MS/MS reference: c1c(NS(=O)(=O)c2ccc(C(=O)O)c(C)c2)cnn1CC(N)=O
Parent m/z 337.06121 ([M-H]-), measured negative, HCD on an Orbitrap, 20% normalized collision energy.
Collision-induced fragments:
337.06101  53% = C13H13N4O5S- / 293.07104  100% = C12H13N4O3S- / 276.04456  2% = C12H10N3O3S- / 250.06515  63% = C11H12N3O2S- / 235.04160  3% / 155.01688  15% = C7H7O2S- / 41.99811  6% = CNO-
